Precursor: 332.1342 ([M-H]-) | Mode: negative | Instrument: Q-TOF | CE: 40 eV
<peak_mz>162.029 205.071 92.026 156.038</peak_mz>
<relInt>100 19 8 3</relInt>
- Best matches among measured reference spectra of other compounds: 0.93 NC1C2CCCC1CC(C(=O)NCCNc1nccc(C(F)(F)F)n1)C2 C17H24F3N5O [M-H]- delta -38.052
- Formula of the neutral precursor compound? C13H18F3N5O2
- Structure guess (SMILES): COC1CNC(C(=O)NCCNc2nccc(C(F)(F)F)n2)C1
